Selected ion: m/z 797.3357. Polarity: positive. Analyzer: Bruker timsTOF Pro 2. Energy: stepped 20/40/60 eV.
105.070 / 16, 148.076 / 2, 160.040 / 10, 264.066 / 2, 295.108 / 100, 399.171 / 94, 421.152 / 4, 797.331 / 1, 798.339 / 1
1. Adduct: [2M+H]+
2. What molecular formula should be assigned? C25H22N2O3
3. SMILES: CC(c1ccccc1)N(C)C(=O)c1ccc(CN2C(=O)c3ccccc3C2=O)cc1
